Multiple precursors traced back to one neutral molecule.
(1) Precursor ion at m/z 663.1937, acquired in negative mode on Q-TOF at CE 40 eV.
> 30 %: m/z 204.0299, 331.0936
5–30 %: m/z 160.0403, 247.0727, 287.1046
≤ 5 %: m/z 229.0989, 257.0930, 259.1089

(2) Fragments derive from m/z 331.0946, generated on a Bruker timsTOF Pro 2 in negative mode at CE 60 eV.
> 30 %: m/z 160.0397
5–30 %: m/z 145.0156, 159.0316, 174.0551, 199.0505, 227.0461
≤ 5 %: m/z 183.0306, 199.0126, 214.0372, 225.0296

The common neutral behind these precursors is 332.1005 from 663.1937 as [2M-H]-, 332.1019 from 331.0946 as [M-H]-.
Based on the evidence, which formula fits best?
C16H16N2O6
Which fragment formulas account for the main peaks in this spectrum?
from the [M-H]- precursor, 227.0461 C12H7N2O3-; 199.0505 C11H7N2O2-; 174.0551 C10H8NO2-; 160.0397 C9H6NO2-
Canonical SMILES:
CN1C(=O)c2ccc(C(=O)N3CCOC(CC(=O)O)C3)cc2C1=O
